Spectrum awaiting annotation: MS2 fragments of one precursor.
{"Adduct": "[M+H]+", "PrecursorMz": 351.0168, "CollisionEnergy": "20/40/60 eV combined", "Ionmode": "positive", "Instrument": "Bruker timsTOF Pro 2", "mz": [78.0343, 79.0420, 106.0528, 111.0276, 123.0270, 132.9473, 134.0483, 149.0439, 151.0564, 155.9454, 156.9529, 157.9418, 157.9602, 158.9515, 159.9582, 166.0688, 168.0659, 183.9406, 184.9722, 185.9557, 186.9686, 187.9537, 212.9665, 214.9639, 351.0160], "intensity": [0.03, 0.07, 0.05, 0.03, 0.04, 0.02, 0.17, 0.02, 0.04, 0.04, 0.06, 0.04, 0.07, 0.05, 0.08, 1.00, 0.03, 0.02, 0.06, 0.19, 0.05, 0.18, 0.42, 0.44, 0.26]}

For [M+H]+ the neutral molecule weighs 351.0168 - 1.0073 = 350.0095.
Elemental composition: C15H15BrN2OS, +1.9 ppm, RDBE 9.
Fragments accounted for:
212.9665 C7H6BrN2O+, loss of C8H10S
185.9557 C6H5BrNO+, loss of C9H11NS
184.9722 C6H6BrN2+, loss of C9H10OS
166.0688 C9H12NS+, loss of C6H4BrNO
157.9602 C5H5BrN+, loss of C10H11NOS
156.9529 C5H4BrN+, loss of C10H12NOS
134.0483 C7H6N2O+, loss of C8H10BrS
106.0528 C6H6N2+, loss of C9H10BrOS
79.0420 C5H5N+, loss of C10H11BrNOS
Taken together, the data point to 3-bromo-5-{4-ethyl-4H,5H,6H,7H-thieno[3,2-c]pyridine-5-carbonyl}pyridine (C15H15BrN2OS; CCC1c2ccsc2CCN1C(=O)c1cncc(Br)c1).
